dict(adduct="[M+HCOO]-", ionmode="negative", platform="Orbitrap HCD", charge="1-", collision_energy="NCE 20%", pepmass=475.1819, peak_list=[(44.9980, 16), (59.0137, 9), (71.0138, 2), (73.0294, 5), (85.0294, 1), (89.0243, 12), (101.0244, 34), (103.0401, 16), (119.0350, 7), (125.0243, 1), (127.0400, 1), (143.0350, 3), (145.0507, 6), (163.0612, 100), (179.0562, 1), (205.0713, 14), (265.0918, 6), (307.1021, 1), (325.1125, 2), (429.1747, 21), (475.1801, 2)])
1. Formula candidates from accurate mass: C20H30O10 (-0.5 ppm), C15H24F2N10OS (+3.2 ppm), C21H26N4O6 (-3.6 ppm); 73 CHNOPSFCl formulas within 5 ppm
2. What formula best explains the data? C20H30O10
3. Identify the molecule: 2-Phenylethyl D-rutinoside
4. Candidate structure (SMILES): CC1OC(OCC2OC(OCCc3ccccc3)C(O)C(O)C2O)C(O)C(O)C1O
5. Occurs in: Atractylodes lancea, Atractylodes japonica
